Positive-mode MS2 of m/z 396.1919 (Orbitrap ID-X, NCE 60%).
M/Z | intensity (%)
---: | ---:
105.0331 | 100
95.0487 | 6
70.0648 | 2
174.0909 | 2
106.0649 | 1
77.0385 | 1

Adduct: [M+H]+. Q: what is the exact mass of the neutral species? 395.1845. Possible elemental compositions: C22H25N3O4 (+0.3 ppm), C23H26FN3S (+3.7 ppm), C20H30FN3S2 (-4.8 ppm); 44 CHNOPSFCl formulas within 5 ppm. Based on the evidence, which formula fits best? C22H25N3O4. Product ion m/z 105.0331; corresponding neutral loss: C15H21N3O3. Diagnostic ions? 105.0331 = benzoyl. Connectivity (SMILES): O=C(NC1CCN(C(=O)c2ccoc2)CC1)C1CCCN1C(=O)c1ccccc1.
